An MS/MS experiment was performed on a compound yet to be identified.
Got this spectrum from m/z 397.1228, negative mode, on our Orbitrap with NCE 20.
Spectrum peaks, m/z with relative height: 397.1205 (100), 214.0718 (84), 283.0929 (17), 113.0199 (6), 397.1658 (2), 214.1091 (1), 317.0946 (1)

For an [M-H]- ion, the uncharged species has mass 397.1228 + 1.0073 = 398.1301 Da.
87 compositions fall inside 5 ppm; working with C19H16F2N6O2 (-0.5 ppm; RDBE 14).
The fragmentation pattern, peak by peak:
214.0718 C10H8N5O-, loss of C9H7F2NO
113.0199 C6H3F2-, loss of C13H12N6O2
Best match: C(CNC(=O)c1ccc(F)cc1F)n1ncc2c(NCc3ccco3)ncnc21 [C19H16F2N6O2]
